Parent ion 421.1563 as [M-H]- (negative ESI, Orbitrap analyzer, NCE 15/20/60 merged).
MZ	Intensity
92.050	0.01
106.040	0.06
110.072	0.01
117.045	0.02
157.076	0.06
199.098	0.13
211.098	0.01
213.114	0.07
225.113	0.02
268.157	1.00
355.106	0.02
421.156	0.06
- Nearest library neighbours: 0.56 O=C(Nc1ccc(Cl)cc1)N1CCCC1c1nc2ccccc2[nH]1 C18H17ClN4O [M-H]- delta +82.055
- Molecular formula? C22H23ClN6O
- Key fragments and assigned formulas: 268.157 C15H18N5-, 213.114 C12H13N4-, 199.098 C11H11N4-, 157.076 C10H9N2-, 106.040 C5H4N3-
- State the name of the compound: N-(4-CHLOROPHENYL)-4-[4-METHYL-6-(PHENYLAMINO)PYRIMIDIN-2-YL]PIPERAZINE-1-CARBOXAMIDE
- Structure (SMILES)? Cc1cc(Nc2ccccc2)nc(N2CCN(C(=O)Nc3ccc(Cl)cc3)CC2)n1
